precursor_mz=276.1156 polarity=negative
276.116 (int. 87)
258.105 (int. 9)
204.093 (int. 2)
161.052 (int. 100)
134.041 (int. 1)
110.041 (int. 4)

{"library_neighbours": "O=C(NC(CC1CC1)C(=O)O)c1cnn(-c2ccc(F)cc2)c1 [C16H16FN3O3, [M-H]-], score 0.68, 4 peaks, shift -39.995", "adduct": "[M-H]-", "candidate_formulas": "C14H16FN3O2 (+0.8 ppm), C15H20NO2P (-1.0 ppm), C11H20ClF4N (+3.0 ppm), C12H21FNO3P (-5.2 ppm); 18 CHNOPSFCl formulas within 10 ppm", "formula": "C14H16FN3O2", "smiles": "CN(CCC(=O)O)Cc1ccn(-c2cccc(F)c2)n1", "instrument": "Bruker timsTOF Pro 2", "collision_energy": "20 eV", "ccs": "173.4"}
